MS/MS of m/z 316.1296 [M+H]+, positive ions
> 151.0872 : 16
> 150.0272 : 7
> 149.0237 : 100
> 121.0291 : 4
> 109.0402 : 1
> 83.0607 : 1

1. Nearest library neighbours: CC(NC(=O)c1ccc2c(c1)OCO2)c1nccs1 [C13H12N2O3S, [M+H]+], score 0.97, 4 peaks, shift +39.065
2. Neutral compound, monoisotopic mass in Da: 315.1219
3. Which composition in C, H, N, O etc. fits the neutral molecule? C16H17N3O4
4. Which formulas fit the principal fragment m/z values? 151.0872 C8H11N2O+, 149.0237 C8H5O3+, 121.0291 C7H5O2+
5. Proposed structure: c12cccc(C(=O)NC3CCOC3c3ccnn3C)c1OCO2
6. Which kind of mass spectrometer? Bruker timsTOF Pro 2
7. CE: 40 eV
8. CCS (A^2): 173.6
